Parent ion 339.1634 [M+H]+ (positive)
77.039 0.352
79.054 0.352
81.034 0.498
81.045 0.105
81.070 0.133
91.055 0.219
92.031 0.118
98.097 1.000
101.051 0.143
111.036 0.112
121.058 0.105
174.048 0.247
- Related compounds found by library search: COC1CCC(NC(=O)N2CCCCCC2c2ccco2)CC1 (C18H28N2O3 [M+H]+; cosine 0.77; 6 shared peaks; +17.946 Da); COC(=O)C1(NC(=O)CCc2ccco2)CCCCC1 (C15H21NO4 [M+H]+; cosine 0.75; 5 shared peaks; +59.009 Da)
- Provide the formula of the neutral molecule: C16H20F2N4O2
- Fragment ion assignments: 174.048 C6H6F2N3O+, 98.097 C6H12N+, 81.034 C5H5O+, 79.054 C6H7+, 77.039 C6H5+
- Degree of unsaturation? 8
- In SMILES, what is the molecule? O=C(Nc1cnn(CC(F)F)c1)N1CCCCCC1c1ccco1
- Putative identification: N-[1-(2,2-difluoroethyl)-1H-pyrazol-4-yl]-2-(furan-2-yl)azepane-1-carboxamide
- Instrument: Bruker timsTOF Pro 2
- CE: 60 eV
- CCS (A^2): 177.3
